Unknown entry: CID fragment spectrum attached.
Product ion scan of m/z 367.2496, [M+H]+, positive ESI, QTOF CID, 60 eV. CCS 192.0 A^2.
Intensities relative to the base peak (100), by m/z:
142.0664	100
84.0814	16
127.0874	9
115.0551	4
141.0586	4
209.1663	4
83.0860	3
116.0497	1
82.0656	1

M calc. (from [M+H]+): 367.2496 - 1.0073 = 366.2423 Da
Q: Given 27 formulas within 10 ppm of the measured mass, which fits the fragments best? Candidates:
C22H30N4O +1.0 ppm, 100%
C19H31FN4O2 -2.1 ppm, 30%
C20H35N2O2P -3.5 ppm, 30%
C15H27FN10 +5.2 ppm, 91%
Discriminating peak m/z 127.0874: C22H30N4O explains as C6H11N2O+; C15H27FN10 has no candidate.
Scoring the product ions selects C22H30N4O (mass error +1.0 ppm, RDBE 10).
Fragment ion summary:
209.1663 C12H21N2O+, loss of C10H10N2
142.0664 C10H8N+, loss of C12H23N3O
141.0586 C10H7N+, loss of C12H24N3O
127.0874 C6H11N2O+, loss of C16H20N2
84.0814 C5H10N+, loss of C17H21N3O; tetrahydropyridinium (piperidine type)
Observed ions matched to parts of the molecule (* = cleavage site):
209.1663 *C(=O)NC1CCN(C2CCCCC2)CC1
142.0664 *Cc1cccc2cccnc12
141.0586 *Cc1cccc2cccnc12
127.0874 *C(=O)NC1CCN(*)CC1
We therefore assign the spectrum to O=C(NCc1cccc2cccnc12)NC1CCN(C2CCCCC2)CC1, a compound of formula C22H30N4O.
